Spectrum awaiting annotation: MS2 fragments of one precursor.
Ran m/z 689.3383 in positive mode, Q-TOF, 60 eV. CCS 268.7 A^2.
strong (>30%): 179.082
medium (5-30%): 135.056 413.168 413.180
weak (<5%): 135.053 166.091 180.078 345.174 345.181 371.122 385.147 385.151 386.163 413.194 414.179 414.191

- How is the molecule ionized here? [2M+H]+
- Empirical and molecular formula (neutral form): C18H21FN4O2
- Which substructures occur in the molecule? amide; aniline nitrogen; benzene ring; pyrazole; aryl fluoride
- Structure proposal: CC1Cc2c(C(=O)N3CCN(C)c4cc(F)ccc43)n[nH]c2C(C)O1
